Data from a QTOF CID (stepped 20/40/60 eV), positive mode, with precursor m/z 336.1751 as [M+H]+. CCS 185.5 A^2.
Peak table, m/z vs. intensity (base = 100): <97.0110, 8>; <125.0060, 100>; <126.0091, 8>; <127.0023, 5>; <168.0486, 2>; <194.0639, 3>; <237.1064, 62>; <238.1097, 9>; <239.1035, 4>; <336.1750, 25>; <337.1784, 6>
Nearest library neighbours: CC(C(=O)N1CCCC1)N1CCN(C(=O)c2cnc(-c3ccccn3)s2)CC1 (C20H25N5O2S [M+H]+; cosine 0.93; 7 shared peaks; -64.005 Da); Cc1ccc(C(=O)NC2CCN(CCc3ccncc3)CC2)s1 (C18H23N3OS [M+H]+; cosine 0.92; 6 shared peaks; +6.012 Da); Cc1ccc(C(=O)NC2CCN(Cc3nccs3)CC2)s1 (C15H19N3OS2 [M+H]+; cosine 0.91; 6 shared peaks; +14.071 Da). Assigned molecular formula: C17H25N3O2S. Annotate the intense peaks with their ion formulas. 237.1064 C12H17N2OS+, 125.0060 C6H5OS+, 97.0110 C5H5S+. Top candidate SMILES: Cc1cscc1C(=O)N1CCN(C(C)C(=O)N2CCCC2)CC1. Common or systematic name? 2-[4-(4-methylthiophene-3-carbonyl)piperazin-1-yl]-1-(pyrrolidin-1-yl)propan-1-one.
